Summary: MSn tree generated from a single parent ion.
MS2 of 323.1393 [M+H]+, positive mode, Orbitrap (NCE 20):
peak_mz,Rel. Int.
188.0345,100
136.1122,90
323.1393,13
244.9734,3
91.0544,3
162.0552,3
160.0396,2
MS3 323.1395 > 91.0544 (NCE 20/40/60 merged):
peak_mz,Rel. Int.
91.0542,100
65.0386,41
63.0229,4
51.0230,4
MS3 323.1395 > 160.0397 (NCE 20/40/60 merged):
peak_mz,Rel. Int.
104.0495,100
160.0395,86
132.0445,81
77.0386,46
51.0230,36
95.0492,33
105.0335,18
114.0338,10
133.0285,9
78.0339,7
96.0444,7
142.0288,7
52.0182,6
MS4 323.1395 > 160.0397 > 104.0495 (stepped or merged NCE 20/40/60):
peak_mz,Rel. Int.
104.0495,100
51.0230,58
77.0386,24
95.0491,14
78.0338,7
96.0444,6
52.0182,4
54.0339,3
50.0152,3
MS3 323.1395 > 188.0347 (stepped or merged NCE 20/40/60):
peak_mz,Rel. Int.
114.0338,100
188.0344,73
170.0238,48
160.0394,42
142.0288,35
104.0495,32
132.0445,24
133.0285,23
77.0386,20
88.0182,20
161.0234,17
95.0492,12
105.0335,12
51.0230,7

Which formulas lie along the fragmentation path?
C19H19N2O3+ -(C12H12N2O3)-> C7H7+
C19H19N2O3+ -(C10H13NO)-> C9H6NO2+ -(C2O2)-> C7H6N+
C19H19N2O3+ -(C9H13N)-> C10H6NO3+
formula	C19H18N2O3
class	Cinnamic acids and derivatives / Hydroxycinnamic acids and derivatives
name	TYRPHOSTIN AG 555
smiles	N#CC(=Cc1ccc(O)c(O)c1)C(=O)NCCCc1ccccc1
